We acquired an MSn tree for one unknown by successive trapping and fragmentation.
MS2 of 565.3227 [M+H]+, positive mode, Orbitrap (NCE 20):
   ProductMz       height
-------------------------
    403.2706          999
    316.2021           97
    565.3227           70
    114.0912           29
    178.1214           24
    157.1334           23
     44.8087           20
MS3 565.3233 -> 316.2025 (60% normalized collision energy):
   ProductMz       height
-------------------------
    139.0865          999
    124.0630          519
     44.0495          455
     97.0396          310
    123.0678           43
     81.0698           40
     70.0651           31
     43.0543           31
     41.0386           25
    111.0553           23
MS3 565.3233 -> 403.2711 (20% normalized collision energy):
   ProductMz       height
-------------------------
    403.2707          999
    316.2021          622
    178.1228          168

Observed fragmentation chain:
C28H45N4O8+ -(C10H19NO6)-> C18H26N3O2+
C28H45N4O8+ -(C6H10O5)-> C22H35N4O3+
1. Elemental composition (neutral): C28H44N4O8
2. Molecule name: Mizagliflozin
3. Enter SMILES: Cc1cc(OCCCNCC(C)(C)C(N)=O)ccc1Cc1c(OC2OC(CO)C(O)C(O)C2O)n[nH]c1C(C)C
